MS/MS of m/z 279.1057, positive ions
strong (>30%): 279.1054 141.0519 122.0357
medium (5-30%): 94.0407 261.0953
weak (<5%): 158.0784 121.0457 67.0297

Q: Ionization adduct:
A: [M+H]+
Q: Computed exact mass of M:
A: 278.0979
Q: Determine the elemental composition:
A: C13H12F2N4O
Q: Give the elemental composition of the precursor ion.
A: C13H13F2N4O+
Q: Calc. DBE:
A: 9
Q: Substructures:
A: amide; benzene ring; aryl fluoride
Q: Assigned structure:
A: n1ccnc(C(=O)NCCc2c(F)cccc2F)c1N
Q: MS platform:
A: Bruker timsTOF Pro 2
Q: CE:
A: 20 eV
Q: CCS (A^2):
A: 162.9
